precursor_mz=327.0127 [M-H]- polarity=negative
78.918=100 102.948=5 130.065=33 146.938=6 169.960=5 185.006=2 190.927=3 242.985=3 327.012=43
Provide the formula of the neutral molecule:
C16H13BrN2O
Diagnostic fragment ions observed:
78.918 = bromide
Structural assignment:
Cc1ccc(C2C=NN(c3ccc(Br)cc3)C2=O)cc1
Instrument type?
Orbitrap ID-X
Which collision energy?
stepped or merged NCE 20/45/60
